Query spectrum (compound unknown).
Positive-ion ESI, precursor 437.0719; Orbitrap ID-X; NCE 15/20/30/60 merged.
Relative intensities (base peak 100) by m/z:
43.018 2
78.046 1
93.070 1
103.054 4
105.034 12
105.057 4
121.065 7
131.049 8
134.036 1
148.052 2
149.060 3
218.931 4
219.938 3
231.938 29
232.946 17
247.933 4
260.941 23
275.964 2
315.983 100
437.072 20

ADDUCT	[M+H]+
FORMULA	C19H21IN2O2
RDBE	10
GROUPS	secondary amine, nitrile, benzene ring
SMILES	N#CCOc1c(I)cc(CNCCc2ccccc2)cc1OCC
